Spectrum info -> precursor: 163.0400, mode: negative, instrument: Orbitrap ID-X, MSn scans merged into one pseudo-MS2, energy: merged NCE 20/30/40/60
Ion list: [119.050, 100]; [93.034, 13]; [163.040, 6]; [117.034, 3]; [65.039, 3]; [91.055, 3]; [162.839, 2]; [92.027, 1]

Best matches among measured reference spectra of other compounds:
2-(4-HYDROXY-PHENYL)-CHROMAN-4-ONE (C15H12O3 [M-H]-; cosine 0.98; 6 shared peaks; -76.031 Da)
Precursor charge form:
[M-H]-
Exact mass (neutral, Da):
164.0473
Best-fit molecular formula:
C9H8O3
Precursor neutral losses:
CO2 (carbon dioxide) to 119.050, CH2O2 (formic acid (or H2O + CO)) to 117.034
Is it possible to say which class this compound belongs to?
Phenylpropanoids and polyketides > Cinnamic acids and derivatives > Hydroxycinnamic acids and derivatives
NP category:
Shikimates and Phenylpropanoids > Phenylpropanoids (C6-C3)
Which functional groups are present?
carboxylic acid; phenol; benzene ring
Structure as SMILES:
O=C(O)C=Cc1ccc(O)cc1
Name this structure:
p-coumaric acid
Where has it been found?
Olea europaea, Vitis vinifera, Malus pumila and others
